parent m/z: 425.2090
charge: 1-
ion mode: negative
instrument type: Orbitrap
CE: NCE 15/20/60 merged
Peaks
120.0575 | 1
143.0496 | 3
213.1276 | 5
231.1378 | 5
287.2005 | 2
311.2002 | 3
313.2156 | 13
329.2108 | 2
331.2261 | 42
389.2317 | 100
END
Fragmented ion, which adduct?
[M+Cl]-
Predicted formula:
C23H34O5
Which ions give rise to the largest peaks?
389.2317 C23H33O5-; 331.2261 C21H31O3-; 313.2156 C21H29O2-; 231.1378 C15H19O2-; 213.1276 C15H17O-
Losses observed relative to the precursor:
ClH (hydrogen chloride) to 389.2317
Which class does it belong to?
Phenoxyacetic acid derivatives
Structure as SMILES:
CCCCCC(O)CCC1C(O)CC2Cc3c(cccc3OCC(=O)O)CC21
Any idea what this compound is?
Treprostinil
